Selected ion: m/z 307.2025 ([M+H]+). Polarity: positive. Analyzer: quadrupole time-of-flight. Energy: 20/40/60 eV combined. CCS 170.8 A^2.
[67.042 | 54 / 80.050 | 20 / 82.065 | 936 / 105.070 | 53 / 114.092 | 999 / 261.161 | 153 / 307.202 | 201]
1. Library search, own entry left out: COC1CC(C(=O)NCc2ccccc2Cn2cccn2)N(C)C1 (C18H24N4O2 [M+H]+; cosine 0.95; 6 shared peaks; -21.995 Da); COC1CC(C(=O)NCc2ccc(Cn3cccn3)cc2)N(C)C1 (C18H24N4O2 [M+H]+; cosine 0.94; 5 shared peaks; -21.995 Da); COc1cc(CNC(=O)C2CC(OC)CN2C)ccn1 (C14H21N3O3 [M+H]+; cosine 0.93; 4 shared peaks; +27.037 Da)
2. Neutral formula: C17H26N2O3
3. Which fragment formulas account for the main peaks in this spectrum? 261.161 C15H21N2O2+, 114.092 C6H12NO+, 82.065 C5H8N+
4. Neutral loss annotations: C2H6O (ethanol) to 261.161
5. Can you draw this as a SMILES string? CCOCc1ccccc1CNC(=O)C1CC(OC)CN1C
